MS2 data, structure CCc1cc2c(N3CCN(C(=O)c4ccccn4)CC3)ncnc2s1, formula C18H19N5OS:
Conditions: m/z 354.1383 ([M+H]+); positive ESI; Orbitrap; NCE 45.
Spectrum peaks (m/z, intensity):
strong (>30%): 206.075 [C10H12N3S+] 96.044 [C5H6NO+] 149.071 [C8H9N2O+] 124.039
medium (5-30%): 175.087 [C10H11N2O+] 145.076 [C9H9N2+] 105.045 [C6H5N2+] 191.051 [C9H9N3S+] 232.090 [C12H14N3S+] 78.034 [C5H4N+]
weak (<5%): 106.029 [C6H4NO+] 354.138 [C18H20N5OS+] 336.128 [C18H18N5S+] 179.064 311.096 [C16H15N4OS+]
